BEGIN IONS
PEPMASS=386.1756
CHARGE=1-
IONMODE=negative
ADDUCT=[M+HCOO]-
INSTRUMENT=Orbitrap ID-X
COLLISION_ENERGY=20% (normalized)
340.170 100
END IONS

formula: C16H27N3O3S
precursor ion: C17H28N3O5S-
fragments: 340.170 C16H26N3O3S-
neutral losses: CH2O2 (formic acid from the adduct) to 340.170
rdbe: 5
smiles: CC12CC3CC(C1)CC(C(=O)N1CCN(S(N)(=O)=O)CC1)(C3)C2
name: 4-(3-methyladamantane-1-carbonyl)piperazine-1-sulfonamide
